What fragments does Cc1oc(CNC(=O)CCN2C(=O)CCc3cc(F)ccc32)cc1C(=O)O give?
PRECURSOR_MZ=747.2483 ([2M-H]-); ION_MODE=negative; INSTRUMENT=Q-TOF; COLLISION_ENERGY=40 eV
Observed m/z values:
strong (>30%): 373.1207 [C19H18FN2O5-]
medium (5-30%): 164.0522 [C9H7FNO-] 164.0715 [C9H10NO2-]
weak (<5%): 215.0828 [C12H11N2O2-] 309.1254 122.0617 [C7H8NO-]
CCS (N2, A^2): 273.3
